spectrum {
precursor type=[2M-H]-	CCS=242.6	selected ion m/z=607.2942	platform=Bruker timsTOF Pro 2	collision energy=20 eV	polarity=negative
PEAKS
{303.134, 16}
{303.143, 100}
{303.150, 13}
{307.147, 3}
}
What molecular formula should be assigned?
C13H19F3N4O
